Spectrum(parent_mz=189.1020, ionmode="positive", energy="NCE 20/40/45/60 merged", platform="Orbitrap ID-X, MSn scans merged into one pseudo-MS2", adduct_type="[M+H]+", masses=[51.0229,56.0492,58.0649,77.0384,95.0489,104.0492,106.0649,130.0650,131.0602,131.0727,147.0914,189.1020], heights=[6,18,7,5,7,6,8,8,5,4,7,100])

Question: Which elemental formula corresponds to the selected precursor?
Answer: C11H13N2O+
Question: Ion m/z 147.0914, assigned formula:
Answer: C9H11N2+
Question: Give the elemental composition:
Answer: C11H12N2O
Question: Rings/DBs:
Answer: 7
Question: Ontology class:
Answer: Azoles / Pyrazoles
Question: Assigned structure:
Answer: Cc1cc(=O)n(-c2ccccc2)n1C
Question: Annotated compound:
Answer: antipyrine
Question: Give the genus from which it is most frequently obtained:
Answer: Homo
